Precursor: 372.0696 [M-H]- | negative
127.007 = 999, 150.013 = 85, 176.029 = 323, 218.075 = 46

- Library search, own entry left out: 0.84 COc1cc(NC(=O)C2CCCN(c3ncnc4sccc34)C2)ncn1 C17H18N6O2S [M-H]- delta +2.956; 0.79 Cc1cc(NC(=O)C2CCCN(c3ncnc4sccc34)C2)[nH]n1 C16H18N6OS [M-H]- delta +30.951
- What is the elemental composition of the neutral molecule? C17H16ClN5OS
- What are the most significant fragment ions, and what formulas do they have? 218.075 C11H12N3S-; 176.029 C8H6N3S-; 150.013 C6H4N3S-; 127.007 C5H4ClN2-
- Candidate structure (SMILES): O=C(Nc1ccc(Cl)cn1)C1CCCN(c2ncnc3sccc23)C1
- Instrument: Bruker timsTOF Pro 2
- CE: 40 eV
- CCS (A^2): 186.4
